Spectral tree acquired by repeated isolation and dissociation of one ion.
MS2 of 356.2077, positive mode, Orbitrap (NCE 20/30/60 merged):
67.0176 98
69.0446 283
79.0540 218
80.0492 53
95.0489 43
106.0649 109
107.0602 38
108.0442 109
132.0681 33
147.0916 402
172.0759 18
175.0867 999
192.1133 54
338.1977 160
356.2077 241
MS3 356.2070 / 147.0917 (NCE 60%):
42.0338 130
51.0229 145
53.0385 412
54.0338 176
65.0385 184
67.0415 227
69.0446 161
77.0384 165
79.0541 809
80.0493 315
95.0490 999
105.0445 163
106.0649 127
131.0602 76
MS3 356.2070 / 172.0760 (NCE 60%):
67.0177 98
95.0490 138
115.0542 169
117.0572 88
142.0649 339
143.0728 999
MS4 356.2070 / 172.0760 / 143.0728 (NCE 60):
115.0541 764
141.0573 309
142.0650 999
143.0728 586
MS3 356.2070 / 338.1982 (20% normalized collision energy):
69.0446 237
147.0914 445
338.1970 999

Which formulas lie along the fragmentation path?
C19H26N5O2+, minus C10H15N3O2 gives C9H11N2+
C19H26N5O2+, minus H2O gives C19H24N5O+
1. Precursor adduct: [M+H]+
2. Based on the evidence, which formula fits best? C19H25N5O2
3. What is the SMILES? Cc1nc(C2CC2)nc(C)c1C(=O)NC1CC(Cn2cccn2)CC1O
